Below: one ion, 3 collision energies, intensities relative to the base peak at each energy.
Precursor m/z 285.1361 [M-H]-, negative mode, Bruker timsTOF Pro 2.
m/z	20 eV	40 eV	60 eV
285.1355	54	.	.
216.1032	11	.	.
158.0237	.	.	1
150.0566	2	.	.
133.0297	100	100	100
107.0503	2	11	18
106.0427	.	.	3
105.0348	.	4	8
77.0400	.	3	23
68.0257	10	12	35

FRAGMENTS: 216.1032 C13H14NO2-, 133.0297 C8H5O2-, 107.0503 C7H7O-, 77.0400 C6H5-, 68.0257 C2H2N3-
FORMULA: C15H18N4O2
SMILES: O=C(Cc1ccccc1O)N1CCCC1Cn1ccnn1
NAME: 2-(2-hydroxyphenyl)-1-[(2S)-2-[(1H-1,2,3-triazol-1-yl)methyl]pyrrolidin-1-yl]ethan-1-one
